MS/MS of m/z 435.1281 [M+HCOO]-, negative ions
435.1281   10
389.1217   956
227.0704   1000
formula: C20H22O8
fragments: 227.0704 C14H11O3-
np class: Shikimates and Phenylpropanoids; Stilbenoids
smiles: OCC1OC(Oc2cc(O)cc(C=Cc3ccc(O)cc3)c2)C(O)C(O)C1O
name: Resveratrol 3-Glucoside
reported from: Vitis vinifera, Picea sitchensis and 46 more
instrument: Orbitrap ID-X
collision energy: NCE 15
